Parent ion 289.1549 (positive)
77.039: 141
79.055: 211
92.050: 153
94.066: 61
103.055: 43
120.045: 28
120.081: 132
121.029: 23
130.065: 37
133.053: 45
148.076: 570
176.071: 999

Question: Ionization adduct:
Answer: [M+H]+
Question: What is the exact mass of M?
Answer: 288.1474
Question: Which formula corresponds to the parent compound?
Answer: C16H20N2O3
Question: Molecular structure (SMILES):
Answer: CCC(=O)Nc1cccc(C(=O)NC2CC3CCC2O3)c1
Question: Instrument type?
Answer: Bruker timsTOF Pro 2
Question: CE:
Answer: 40 eV
Question: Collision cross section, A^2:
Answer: 173.1
